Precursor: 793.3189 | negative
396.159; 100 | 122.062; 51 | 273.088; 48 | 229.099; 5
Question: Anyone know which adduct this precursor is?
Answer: [2M-H]-
Question: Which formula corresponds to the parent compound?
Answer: C21H23N3O5
Question: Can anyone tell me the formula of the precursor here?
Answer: C42H45N6O10-
Question: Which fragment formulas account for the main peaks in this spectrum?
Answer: 273.088 C14H13N2O4-, 229.099 C13H13N2O2-, 122.062 C7H8NO-
Question: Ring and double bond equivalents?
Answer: 12
Question: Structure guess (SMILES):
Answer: O=C(Nc1ccc(C(=O)N2CCC(C(=O)O)CC2)cc1)c1noc2c1CCCC2
Question: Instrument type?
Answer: Bruker timsTOF Pro 2
Question: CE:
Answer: stepped 20/40/60 eV
Question: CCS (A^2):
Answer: 288.1
